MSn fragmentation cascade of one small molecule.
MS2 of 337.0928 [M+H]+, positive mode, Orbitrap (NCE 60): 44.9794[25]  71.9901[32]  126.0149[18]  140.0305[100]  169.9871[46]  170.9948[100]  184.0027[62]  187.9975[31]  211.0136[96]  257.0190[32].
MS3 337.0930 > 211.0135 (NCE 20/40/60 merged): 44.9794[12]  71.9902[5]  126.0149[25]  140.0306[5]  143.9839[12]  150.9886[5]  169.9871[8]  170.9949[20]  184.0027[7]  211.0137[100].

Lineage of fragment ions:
C15H15F2N4OS+ -(C6H10N2O)-> C9H5F2N2S+
formula: C15H14F2N4OS
smiles: c1sc(Nc2cc(F)cc(F)c2)nc1C(=O)N(C)CC(C)C#N
